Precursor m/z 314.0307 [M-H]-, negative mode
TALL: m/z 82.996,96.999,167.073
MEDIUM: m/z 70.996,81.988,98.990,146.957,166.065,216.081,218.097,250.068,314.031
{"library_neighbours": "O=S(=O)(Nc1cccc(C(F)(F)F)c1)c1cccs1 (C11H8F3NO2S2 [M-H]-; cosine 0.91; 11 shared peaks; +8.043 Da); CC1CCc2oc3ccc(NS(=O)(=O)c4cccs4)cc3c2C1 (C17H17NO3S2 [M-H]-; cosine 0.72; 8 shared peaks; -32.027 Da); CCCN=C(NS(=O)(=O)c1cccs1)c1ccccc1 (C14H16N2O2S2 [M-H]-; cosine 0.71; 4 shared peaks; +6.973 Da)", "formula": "C16H13NO2S2", "fragments": "167.073 C12H9N-, 82.996 C4H3S-, 81.988 C4H2S-", "name": "N-[1,1'-biphenyl]-4-yl-2-thiophenesulfonamide", "smiles": "O=S(=O)(Nc1ccc(-c2ccccc2)cc1)c1cccs1", "instrument": "Orbitrap ID-X", "collision_energy": "NCE 60%"}
